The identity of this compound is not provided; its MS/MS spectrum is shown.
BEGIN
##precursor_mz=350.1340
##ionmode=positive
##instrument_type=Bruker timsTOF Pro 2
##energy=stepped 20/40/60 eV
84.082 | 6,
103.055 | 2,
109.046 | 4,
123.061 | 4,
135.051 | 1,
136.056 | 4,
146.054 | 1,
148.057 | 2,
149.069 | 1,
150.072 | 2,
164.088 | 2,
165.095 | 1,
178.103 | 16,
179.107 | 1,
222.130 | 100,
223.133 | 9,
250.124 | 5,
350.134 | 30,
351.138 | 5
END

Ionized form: [M+H]+. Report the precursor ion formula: C17H21FN3O2S+. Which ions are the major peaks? 250.124 C14H17FNO2+; 178.103 C11H13FN+; 84.082 C5H10N+. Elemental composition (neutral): C17H20FN3O2S. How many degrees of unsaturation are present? 9. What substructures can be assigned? amide; tertiary amine; benzene ring; morpholine; thiazole; aryl fluoride. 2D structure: CC1CN(C(C)C(=O)Nc2nccs2)CC(c2ccc(F)cc2)O1.
